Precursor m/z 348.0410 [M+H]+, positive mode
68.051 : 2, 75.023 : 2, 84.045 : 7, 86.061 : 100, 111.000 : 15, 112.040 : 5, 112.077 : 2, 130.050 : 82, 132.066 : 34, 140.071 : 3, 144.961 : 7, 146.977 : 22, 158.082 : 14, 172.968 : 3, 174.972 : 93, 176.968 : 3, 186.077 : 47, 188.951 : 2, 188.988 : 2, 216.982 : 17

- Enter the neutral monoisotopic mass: 347.0327
- Elemental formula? C14H15Cl2NO5
- Note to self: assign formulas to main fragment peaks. 186.077 C8H12NO4+; 174.972 C7H5Cl2O+; 132.066 C5H10NO3+; 130.050 C5H8NO3+; 86.061 C4H8NO+
- Resolved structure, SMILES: O=C(O)C1CN(C(=O)CCOc2cccc(Cl)c2Cl)CCO1
- Instrument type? Bruker timsTOF Pro 2
- Collision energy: 40 eV
